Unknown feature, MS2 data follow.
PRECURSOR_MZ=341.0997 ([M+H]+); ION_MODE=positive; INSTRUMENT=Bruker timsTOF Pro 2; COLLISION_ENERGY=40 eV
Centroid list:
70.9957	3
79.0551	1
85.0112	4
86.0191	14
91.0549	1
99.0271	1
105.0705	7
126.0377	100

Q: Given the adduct [M+H]+, what is the neutral mass? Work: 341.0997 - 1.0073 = 340.0924 Da.
My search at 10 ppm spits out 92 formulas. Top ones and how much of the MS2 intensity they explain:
C15H18ClFN4S -0.1 ppm, 100%
C12H21FN2O4S2 -0.7 ppm, 100%
C15H20N2O3S2 +2.6 ppm, 100%
Rather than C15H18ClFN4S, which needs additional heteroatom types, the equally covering C15H20N2O3S2 is selected (+2.6 ppm, RDBE 7).
Key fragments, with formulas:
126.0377 C6H8NS+, loss of C9H13NO3S
105.0705 C8H9+, loss of C7H12N2O3S2
Proposed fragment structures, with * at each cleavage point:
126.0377 *Cc1nc(C)c(C)s1
105.0705 *c1cc(C)c(*)c(C)c1
The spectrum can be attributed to N-[(4,5-dimethyl-1,3-thiazol-2-yl)methyl]-4-methoxy-3,5-dimethylbenzene-1-sulfonamide, C15H20N2O3S2, COc1c(C)cc(S(=O)(=O)NCc2nc(C)c(C)s2)cc1C.
